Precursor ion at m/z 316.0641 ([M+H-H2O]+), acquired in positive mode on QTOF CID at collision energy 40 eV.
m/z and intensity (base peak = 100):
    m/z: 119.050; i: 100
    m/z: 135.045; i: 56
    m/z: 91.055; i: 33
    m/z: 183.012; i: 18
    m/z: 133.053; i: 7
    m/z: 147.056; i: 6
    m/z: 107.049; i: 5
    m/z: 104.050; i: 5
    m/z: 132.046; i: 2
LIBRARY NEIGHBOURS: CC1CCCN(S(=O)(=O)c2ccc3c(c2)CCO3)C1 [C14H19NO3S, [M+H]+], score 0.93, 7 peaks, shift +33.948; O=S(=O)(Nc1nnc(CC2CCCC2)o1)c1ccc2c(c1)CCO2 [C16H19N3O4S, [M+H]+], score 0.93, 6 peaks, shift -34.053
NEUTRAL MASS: 333.0671
FORMULA: C16H15NO5S
PRECURSOR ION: C16H14NO4S+
FRAGMENTS: 183.012 C8H7O3S+; 135.045 C8H7O2+; 133.053 C8H7NO+; 119.050 C8H7O+; 107.049 C7H7O+; 104.050 C7H6N+; 91.055 C7H7+
GROUPS: carboxylic acid, aniline nitrogen, sulfonamide, benzene ring
SMILES: Cc1cc(NS(=O)(=O)c2ccc3c(c2)CCO3)ccc1C(=O)O
